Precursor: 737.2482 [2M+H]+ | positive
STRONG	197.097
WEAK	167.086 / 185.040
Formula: C20H20N2O3S
Precursor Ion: C40H41N4O6S2+
Fragments: 197.097 C14H13O+, 167.086 C13H11+
Rdbe: 12
Smiles: N(Cc1cc(-c2ccccc2)ccc1OC)c1ccc(S(N)(=O)=O)cc1
Instrument: Bruker timsTOF Pro 2
Collision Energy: 40 eV
Ccs: 262.8
